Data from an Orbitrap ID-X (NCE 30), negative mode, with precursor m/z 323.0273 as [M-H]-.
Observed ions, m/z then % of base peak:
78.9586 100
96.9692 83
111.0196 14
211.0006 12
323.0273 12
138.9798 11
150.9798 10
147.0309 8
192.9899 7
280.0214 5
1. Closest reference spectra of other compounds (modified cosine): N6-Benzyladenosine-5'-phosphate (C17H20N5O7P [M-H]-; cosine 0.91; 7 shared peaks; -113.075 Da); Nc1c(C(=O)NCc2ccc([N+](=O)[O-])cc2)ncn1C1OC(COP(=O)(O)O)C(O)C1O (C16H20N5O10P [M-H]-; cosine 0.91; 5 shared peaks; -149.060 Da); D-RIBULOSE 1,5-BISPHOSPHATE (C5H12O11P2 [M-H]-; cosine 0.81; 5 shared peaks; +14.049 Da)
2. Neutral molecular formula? C9H13N2O9P
3. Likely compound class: Nucleosides, nucleotides, and analogues > Pyrimidine nucleotides > Pyrimidine ribonucleotides
4. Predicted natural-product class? Carbohydrates / Nucleosides
5. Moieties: alcohol; phosphate; pyrimidine
6. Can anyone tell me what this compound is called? Uridine 5'-monophosphate
7. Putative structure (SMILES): O=c1ccn(C2OC(COP(=O)(O)O)C(O)C2O)c(=O)[nH]1
8. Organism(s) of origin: Homo sapiens, Caenorhabditis elegans, Escherichia coli
